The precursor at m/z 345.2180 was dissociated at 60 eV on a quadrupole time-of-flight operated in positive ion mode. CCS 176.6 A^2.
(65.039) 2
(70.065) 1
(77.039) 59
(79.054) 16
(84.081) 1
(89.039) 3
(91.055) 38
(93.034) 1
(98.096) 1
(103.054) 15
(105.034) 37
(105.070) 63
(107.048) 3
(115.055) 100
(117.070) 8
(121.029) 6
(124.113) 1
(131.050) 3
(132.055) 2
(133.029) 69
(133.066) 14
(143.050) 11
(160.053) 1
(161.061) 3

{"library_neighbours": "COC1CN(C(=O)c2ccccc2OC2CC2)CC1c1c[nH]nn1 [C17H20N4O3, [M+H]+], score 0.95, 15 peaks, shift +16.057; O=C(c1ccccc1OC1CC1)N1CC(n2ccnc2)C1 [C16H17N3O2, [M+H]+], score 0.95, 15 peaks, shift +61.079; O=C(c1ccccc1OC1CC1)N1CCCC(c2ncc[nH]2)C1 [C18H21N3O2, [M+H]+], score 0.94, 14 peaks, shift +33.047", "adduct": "[M+H]+", "formula": "C20H28N2O3", "precursor_ion": "C20H29N2O3+", "smiles": "c1(C(=O)N2CCC(N3CCOC(C)C3)CC2)ccccc1OC1CC1", "name": "4-[1-(2-cyclopropoxybenzoyl)piperidin-4-yl]-2-methylmorpholine"}
